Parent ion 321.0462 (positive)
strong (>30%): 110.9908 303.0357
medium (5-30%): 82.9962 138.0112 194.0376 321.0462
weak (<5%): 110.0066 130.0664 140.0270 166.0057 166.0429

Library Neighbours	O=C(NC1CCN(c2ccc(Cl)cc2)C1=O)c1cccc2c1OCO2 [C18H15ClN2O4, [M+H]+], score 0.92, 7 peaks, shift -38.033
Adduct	[M+H]+
Neutral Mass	320.0386
Formula	C15H13ClN2O2S
Fragments	303.0357 C15H12ClN2OS+, 194.0376 C10H9ClNO+, 166.0429 C9H9ClN+, 140.0270 C7H7ClN+, 138.0112 C7H5ClN+, 130.0664 C9H8N+, 110.9908 C5H3OS+, 82.9962 C4H3S+
Name	N-[1-(2-chlorophenyl)-2-oxopyrrolidin-3-yl]thiophene-3-carboxamide
Smiles	O=C(NC1CCN(c2ccccc2Cl)C1=O)c1ccsc1
Instrument	Bruker timsTOF Pro 2
Collision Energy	20/40/60 eV combined
Ccs	170.6
